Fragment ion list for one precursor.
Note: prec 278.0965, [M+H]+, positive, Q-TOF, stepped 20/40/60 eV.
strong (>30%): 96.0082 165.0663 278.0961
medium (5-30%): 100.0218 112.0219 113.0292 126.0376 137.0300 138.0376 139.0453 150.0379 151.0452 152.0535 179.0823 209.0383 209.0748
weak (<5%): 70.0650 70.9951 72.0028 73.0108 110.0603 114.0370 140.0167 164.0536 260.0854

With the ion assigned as [M+H]+, the free molecule has mass 278.0965 - 1.0073 = 277.0892.
31 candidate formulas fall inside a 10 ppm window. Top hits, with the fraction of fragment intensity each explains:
C10H16FN3O3S -1.5 ppm, 96%
C13H15N3O2S +2.6 ppm, 100%
C11H20NO3PS -3.3 ppm, 69%
C10H19N3O2S2 -9.5 ppm, 65%
best_formula=C13H15N3O2S ppm_error=+2.6 rdbe=8
Annotated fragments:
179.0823 C9H11N2O2+, loss of C4H5NS
165.0663 C8H9N2O2+, loss of C5H7NS
139.0453 C7H9NS+, loss of C6H7N2O2
138.0376 C7H8NS+, loss of C6H8N2O2
137.0300 C7H7NS+, loss of C6H9N2O2
113.0292 C5H7NS+, loss of C8H9N2O2
112.0219 C5H6NS+, loss of C8H10N2O2
100.0218 C4H6NS+, loss of C9H10N2O2
96.0082 C4H2NO2+, loss of C9H14N2S
Give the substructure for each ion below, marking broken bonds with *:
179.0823 *C1CCCCN1C(=O)c1ccon1
165.0663 *CCCCN(*)C(=O)c1ccon1
139.0453 *CCC(*)c1nc(C)cs1
138.0376 *CCC(*)c1nc(C)cs1
Formula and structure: C13H15N3O2S; Cc1csc(C2CCCCN2C(=O)c2ccon2)n1
